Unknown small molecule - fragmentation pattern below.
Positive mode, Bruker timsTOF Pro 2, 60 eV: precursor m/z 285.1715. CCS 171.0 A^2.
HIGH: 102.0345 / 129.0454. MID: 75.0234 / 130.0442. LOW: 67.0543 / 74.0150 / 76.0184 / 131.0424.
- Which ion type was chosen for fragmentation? [M+H]+
- Monoisotopic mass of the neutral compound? 284.1637
- State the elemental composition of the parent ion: C16H21N4O+
- For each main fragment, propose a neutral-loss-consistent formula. 129.0454 C8H5N2+
- Peak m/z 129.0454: C8H5N2+
- Determine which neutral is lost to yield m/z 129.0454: C8H16N2O
- Give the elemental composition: C16H20N4O
- Note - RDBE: 9
- What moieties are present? amide, tertiary amine, benzene ring
- Putative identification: N-[2-cyclopropyl-2-(dimethylamino)ethyl]quinoxaline-2-carboxamide
- Annotated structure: CN(C)C(CNC(=O)c1cnc2ccccc2n1)C1CC1
